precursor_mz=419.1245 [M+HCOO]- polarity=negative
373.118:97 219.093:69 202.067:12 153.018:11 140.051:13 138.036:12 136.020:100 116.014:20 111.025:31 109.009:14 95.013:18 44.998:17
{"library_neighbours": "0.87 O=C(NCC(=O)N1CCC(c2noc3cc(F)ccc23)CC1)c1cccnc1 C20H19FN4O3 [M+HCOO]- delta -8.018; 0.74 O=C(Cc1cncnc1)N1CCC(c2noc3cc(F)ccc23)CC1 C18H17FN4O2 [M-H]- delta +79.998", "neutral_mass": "374.1278", "formula": "C19H19FN2O5", "groups": "alcohol, tertiary amine, benzene ring, piperidine, aryl fluoride", "smiles": "O=c1cc(CO)oc(CN2CCC(c3noc4cc(F)ccc34)CC2)c1O", "instrument": "Orbitrap ID-X, MSn scans merged into one pseudo-MS2", "collision_energy": "NCE 15/20/40/60 merged"}
